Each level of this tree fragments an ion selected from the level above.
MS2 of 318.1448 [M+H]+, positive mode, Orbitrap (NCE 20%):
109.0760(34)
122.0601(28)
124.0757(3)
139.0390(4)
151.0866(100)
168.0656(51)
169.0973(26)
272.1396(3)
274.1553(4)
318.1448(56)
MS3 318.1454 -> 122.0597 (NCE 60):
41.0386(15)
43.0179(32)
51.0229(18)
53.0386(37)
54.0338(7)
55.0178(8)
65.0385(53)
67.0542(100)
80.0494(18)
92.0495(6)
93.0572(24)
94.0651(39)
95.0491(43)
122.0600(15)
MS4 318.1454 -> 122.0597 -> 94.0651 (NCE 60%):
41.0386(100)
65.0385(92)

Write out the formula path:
C16H20N3O4+ -(C9H12N2O3)-> C7H8NO+ -(CO)-> C6H8N+
{"formula": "C16H19N3O4", "smiles": "Cc1nn(C)cc1CCC(=O)N1CCc2occc2C1C(=O)O"}
